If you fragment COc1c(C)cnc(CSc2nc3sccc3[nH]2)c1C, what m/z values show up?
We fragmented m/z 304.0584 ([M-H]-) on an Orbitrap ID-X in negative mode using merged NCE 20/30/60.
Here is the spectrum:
    [57.975, 30]
    [108.986, 2]
    [126.955, 10]
    [153.966, 100] <C5H2N2S2->
    [154.974, 17] <C5H3N2S2->
    [240.039, 3]
    [304.058, 20] <C14H14N3OS2->
